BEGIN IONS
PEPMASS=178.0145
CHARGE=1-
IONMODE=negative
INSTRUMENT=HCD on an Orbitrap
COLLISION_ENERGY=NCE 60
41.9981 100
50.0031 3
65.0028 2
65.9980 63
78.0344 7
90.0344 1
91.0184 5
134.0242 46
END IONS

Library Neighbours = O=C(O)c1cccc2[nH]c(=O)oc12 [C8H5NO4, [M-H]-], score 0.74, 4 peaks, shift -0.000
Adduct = [M-H]-
Formula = C8H5NO4
Fragments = 134.0242 C7H4NO2-; 41.9981 CNO-
Smiles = O=C(O)c1ccc2[nH]c(=O)oc2c1
